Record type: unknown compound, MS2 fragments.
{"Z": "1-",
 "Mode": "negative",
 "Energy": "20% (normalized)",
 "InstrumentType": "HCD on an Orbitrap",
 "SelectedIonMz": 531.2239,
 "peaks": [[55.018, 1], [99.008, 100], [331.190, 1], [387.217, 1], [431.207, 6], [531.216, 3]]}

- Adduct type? [M-H]-
- Assigned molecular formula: C28H36O10
- Compound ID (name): Dehydroandrographolide succinate
- Suggested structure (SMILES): C=C1CCC2C(C)(COC(=O)CCC(=O)O)C(OC(=O)CCC(=O)O)CCC2(C)C1C=CC1=CCOC1=O
